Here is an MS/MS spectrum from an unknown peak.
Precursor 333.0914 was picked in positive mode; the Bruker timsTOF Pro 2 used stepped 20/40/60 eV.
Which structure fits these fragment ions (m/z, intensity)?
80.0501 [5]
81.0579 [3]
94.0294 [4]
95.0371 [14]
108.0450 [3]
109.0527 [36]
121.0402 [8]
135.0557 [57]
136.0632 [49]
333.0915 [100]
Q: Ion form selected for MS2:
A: [M+H]+
Q: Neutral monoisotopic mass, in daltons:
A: 332.0831
Q: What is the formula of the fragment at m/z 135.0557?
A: C7H7N2O+
Q: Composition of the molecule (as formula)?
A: C16H16N2O4S
Q: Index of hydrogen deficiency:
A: 10
Q: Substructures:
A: aniline nitrogen; sulfonamide; benzene ring; pyridine
Q: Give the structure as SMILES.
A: CC1Cc2cccc(S(=O)(=O)N3CCOc4ccncc43)c2O1
